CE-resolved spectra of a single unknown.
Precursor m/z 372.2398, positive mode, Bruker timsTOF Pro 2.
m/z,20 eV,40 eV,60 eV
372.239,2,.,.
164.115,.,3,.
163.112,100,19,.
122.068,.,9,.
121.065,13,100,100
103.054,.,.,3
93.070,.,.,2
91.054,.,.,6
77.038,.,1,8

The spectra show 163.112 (C11H15O+) as the strongest signal at low energy, with 121.065 (C8H9O+) taking its place at high energy.
adduct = [M+H]+
fragments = 163.112 C11H15O+; 121.065 C8H9O+
formula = C20H29N5O2
smiles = CCCOc1ccc(CNC(=O)N2CCCC(Cn3ccnn3)C2)c(C)c1
